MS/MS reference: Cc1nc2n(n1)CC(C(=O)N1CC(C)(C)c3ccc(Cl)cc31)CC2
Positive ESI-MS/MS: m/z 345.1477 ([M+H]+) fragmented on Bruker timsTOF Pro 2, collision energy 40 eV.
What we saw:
110.0720:36
122.0716:3
131.0735:3
136.0874:92
140.0266:3
144.0814:4
145.0890:5
159.1048:6
164.0822:21
166.0059:3
166.0426:18
173.0845:3
180.0579:5
182.0738:28
194.0737:100
208.0532:7
236.0842:22
248.0845:4
329.1169:6
345.1486:70
